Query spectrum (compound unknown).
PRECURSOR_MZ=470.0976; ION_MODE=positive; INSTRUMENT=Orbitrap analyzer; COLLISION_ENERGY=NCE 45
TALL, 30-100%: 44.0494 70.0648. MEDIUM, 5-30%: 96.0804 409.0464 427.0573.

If [M+H]+ is correct, the neutral compound is 470.0976 - 1.0073 = 469.0903 Da.
Of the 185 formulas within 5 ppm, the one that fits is C22H19ClF3NO5 (-0.1 ppm, RDBE 12).
Key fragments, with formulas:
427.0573 C20H15ClF3O5+, loss of C2H5N
409.0464 C20H13ClF3O4+, loss of C2H7NO
96.0804 C6H10N+, loss of C16H10ClF3O5
70.0648 C4H8N+, loss of C18H12ClF3O5; pyrrolinium (proline/pyrrolidine immonium)
44.0494 C2H6N+, loss of C20H14ClF3O5
Product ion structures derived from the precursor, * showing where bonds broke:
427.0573 *CC(c1c(O)cc(O)c2c(=O)cc(-c3ccc(C(F)(F)F)cc3Cl)oc12)C(*)CO
96.0804 *CC1C(*)CCN1C
Chemotaxonomic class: Flavonoids / Flavones
Top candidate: Voruciclib, C22H19ClF3NO5, SMILES c1cc(C(F)(F)F)cc(Cl)c1-c1cc(=O)c2c(O)cc(O)c(C3CCN(C)C3CO)c2o1
